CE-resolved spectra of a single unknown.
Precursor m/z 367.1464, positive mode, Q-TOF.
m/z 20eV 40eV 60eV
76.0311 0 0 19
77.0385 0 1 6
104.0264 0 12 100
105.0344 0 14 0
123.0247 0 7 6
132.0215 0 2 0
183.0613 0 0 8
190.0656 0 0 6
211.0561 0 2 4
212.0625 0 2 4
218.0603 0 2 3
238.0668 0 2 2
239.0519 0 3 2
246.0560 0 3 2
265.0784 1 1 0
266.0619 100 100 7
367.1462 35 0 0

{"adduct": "[M+H]+", "formula": "C21H19FN2O3", "smiles": "O1CCC(NC(=O)c2ccccc2-c2ncc(-c3ccccc3F)o2)CC1"}
